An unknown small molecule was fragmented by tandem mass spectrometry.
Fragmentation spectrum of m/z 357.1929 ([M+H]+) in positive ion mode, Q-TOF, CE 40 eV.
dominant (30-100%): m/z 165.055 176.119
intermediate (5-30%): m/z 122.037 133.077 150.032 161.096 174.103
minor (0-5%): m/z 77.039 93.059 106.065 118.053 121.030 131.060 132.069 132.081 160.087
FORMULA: C19H24N4O3
SMILES: COc1cccc(C(=O)N2CCCC2c2ccc(N(C)C)nn2)c1OC
NAME: 6-[1-(2,3-dimethoxybenzoyl)pyrrolidin-2-yl]-N,N-dimethylpyridazin-3-amine
